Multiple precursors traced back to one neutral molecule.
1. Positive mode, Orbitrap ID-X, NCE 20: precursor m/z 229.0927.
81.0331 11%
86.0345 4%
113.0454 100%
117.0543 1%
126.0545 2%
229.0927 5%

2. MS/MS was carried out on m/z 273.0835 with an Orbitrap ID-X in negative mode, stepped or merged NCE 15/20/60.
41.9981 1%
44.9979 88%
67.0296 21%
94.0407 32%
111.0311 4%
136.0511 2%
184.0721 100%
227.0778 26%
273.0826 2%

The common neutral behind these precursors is 228.0854 from 229.0927 as [M+H]+, 228.0853 from 273.0835 as [M+HCOO]-.
- Proposed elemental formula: C8H12N4O4
- Assign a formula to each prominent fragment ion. from the [M+HCOO]- precursor, 227.0778 C8H11N4O4-, 184.0721 C7H10N3O3-, 111.0311 C3H3N4O-, 94.0407 C4H4N3-
- Likely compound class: Triazines / Triazinones
- Structure, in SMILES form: Nc1ncn(C2CC(O)C(CO)O2)c(=O)n1
- Which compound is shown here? Decitabine
